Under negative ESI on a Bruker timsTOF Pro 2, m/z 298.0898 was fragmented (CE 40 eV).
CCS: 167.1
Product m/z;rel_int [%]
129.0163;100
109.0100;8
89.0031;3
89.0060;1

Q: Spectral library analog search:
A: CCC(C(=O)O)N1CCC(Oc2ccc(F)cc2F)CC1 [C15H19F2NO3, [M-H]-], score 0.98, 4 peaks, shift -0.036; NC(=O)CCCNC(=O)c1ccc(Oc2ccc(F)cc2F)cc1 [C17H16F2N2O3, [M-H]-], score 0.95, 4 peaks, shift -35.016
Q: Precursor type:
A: [M-H]-
Q: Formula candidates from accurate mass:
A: C14H15F2NO4 (+0.5 ppm), C8H16F2N5O3P (+4.0 ppm), C17H14FNO3 (+4.4 ppm), C15H16F3NS (+5.1 ppm); 38 CHNOPSFCl formulas within 10 ppm
Q: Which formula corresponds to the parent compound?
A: C14H15F2NO4
Q: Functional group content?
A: carboxylic acid; amide; benzene ring; aryl fluoride
Q: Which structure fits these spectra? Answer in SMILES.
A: CC(COc1ccc(F)cc1F)NC(=O)C1CC1C(=O)O
Q: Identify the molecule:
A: 2-{[1-(2,4-difluorophenoxy)propan-2-yl]carbamoyl}cyclopropane-1-carboxylic acid
